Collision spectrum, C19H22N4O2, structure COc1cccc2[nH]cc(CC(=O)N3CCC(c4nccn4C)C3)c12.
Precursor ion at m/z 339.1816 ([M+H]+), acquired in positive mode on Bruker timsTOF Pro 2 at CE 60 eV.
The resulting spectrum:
30-100%: [123.0926 [C7H11N2+] / 130.0660 [C9H8N+]]
5-30%: [83.0611 [C4H7N2+] / 95.0612 [C5H7N2+] / 103.0555 / 109.0771 [C6H9N2+] / 117.0580 [C8H7N+] / 128.0505 [C9H6N+] / 132.0818 [C9H10N+] / 145.0533 / 152.1194 [C8H14N3+] / 160.0766 [C10H10NO+]]
Collision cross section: 174.3
